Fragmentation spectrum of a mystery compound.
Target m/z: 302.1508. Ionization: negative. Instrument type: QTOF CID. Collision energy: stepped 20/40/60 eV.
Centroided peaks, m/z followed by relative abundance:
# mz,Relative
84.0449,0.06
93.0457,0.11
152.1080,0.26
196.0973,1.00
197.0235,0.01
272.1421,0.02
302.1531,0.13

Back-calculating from [M-H]-, 302.1508 + 1.0073 yields a neutral mass of 303.1581 Da.
Accurate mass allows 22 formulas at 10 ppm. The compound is C16H21N3O3 (-0.7 ppm, 8 rings plus double bonds).
With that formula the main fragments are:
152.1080 C9H14NO-, loss of C7H6N2O2
93.0457 C5H5N2-, loss of C11H15NO3
84.0449 C4H6NO-, loss of C12H14N2O2
The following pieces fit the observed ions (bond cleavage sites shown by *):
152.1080 *C1CCCN(C(=O)C2CC2)C1
93.0457 *Nc1cnccc1*
84.0449 *N(*)C(=O)C1CC1
Assigned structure c1(CO)ccncc1NC(=O)C1CCCN(C(=O)C2CC2)C1; molecular formula C16H21N3O3.
